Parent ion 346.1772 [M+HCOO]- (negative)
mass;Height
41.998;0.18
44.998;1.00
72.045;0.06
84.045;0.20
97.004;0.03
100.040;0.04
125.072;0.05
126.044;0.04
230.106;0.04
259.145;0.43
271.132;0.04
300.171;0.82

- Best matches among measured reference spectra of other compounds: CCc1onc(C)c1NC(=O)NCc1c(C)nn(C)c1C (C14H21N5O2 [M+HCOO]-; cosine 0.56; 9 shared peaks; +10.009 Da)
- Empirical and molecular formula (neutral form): C17H23N3O2
- SMILES: CCc1onc(C)c1NC(=O)NC(C)c1cc(C)cc(C)c1
- Instrument: Orbitrap ID-X, MSn scans merged into one pseudo-MS2
- Collision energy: NCE 15/20/40/60 merged
